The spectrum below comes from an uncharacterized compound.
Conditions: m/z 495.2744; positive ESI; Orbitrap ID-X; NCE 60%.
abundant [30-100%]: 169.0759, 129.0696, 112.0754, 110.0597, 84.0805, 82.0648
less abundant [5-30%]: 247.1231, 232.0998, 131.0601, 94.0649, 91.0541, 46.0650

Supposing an [M+H]+ ion, M works out to 495.2744 - 1.0073 = 494.2671 Da.
My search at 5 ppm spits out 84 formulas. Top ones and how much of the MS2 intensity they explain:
C26H34F4N4O +0.5 ppm, 100%
C23H38N6O4S -0.8 ppm, 98%
C24H31FN10O +1.0 ppm, 100%
C21H32F2N10O2 -1.3 ppm, 100%
C31H34N4O2 -2.1 ppm, 100%
Tie-break: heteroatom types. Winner C31H34N4O2 (-2.1 ppm, RDBE 17); runner-up C26H34F4N4O needs more element kinds.
Fragment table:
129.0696 C10H9+, loss of C21H26N4O2
112.0754 C6H10NO+, loss of C25H25N3O
110.0597 C6H8NO+, loss of C25H27N3O
84.0805 C5H10N+, loss of C26H25N3O2
82.0648 C5H8N+, loss of C26H27N3O2
Structural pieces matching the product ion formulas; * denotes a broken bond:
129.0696 *C(*)=C(CC)c1ccccc1
112.0754 *CC=CC(=O)N(C)C
110.0597 *CC=CC(=O)N(C)C
84.0805 *C=CCNCC*
This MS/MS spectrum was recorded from CCC(=C(c1ccc(OCCNCC=CC(=O)N(C)C)cc1)c1ccc2[nH]ncc2c1)c1ccccc1, which has the formula C31H34N4O2.
